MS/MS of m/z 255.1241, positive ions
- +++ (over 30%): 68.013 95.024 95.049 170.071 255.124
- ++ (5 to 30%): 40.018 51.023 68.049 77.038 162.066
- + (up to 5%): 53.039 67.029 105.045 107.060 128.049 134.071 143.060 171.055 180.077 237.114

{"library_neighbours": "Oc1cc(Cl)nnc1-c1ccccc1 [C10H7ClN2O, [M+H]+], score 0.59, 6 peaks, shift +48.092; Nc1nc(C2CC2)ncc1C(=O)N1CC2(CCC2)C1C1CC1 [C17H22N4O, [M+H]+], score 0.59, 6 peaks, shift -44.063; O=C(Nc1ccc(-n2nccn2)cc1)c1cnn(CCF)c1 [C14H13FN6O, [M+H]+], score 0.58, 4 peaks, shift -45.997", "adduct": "[M+H]+", "candidate_formulas": "C14H14N4O (+0.2 ppm), C6H16ClFN8 (-0.9 ppm), C10H19FO6 (+1.0 ppm), C14H22S2 (+2.1 ppm), C11H23FOS2 (-2.4 ppm); 6 CHNOPSFCl formulas within 5 ppm", "formula": "C14H14N4O", "fragments": "237.114 C14H13N4+, 170.071 C10H8N3+, 162.066 C8H8N3O+, 105.045 C6H5N2+, 77.038 C6H5+", "groups": "amide, benzene ring, pyrimidine", "smiles": "Nc1nc(C2CC2)ncc1C(=O)Nc1ccccc1", "instrument": "Orbitrap ID-X, MSn scans merged into one pseudo-MS2", "collision_energy": "merged NCE 20/40/45/60"}
